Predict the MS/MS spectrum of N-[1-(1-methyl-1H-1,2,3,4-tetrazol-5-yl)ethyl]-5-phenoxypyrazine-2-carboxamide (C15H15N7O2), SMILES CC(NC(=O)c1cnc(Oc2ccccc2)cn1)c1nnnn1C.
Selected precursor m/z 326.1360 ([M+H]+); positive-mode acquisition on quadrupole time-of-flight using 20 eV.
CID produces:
high [> 30 %]: [199.051 [C11H7N2O2+], 242.093 [C13H12N3O2+]]
mid [5–30 %]: [171.056 [C10H7N2O+], 326.137 [C15H16N7O2+]]
